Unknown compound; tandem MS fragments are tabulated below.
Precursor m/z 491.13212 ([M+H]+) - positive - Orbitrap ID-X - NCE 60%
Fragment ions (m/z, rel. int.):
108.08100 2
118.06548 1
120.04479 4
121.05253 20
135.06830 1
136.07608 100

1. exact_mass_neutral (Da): 490.1232
2. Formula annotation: C23H26N2O6S2
3. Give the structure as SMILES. COc1ccccc1N(CC(O)CN(c1ccccc1)S(C)(=O)=O)S(=O)(=O)c1ccccc1
